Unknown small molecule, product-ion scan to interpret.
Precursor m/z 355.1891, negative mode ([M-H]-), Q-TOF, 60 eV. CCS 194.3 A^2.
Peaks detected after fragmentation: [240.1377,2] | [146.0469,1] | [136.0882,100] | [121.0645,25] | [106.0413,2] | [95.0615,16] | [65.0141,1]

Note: [M-H]- assumed; M = 355.1891 + 1.0073 = 356.1964 Da.
Of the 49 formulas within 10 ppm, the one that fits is C18H24N6O2 (+0.8 ppm, RDBE 10).
MS2 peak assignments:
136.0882 C7H10N3-, loss of C11H13N3O2
95.0615 C5H7N2-, loss of C13H16N4O2
Substructure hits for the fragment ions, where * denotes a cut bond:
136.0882 *Nc1cc(CC)nc(C)n1
95.0615 *c1cnn(C)c1C
We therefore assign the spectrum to CCc1cc(NC(=O)C2CC(=O)N(C)C2c2cnn(C)c2C)nc(C)n1, a compound of formula C18H24N6O2.
